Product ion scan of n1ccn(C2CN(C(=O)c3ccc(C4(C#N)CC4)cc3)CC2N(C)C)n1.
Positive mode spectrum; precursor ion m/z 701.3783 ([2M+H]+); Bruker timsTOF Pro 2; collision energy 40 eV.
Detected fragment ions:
[170.061,29]
[254.138,3]
[282.160,34]
[323.188,4]
[351.195,100]
